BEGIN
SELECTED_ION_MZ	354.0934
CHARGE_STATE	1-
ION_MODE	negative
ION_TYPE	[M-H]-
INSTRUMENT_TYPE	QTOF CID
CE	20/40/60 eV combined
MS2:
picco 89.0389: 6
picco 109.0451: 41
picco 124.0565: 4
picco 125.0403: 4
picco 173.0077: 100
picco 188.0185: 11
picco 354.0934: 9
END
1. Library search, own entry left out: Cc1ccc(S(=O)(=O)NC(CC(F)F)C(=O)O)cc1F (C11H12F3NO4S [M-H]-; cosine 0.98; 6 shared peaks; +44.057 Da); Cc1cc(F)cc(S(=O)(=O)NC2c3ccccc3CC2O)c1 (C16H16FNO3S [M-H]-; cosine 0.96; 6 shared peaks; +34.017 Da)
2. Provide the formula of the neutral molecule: C15H18FN3O4S
3. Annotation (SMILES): Cc1cc(F)cc(S(=O)(=O)NC(C(=O)O)c2c(C)nn(C)c2C)c1
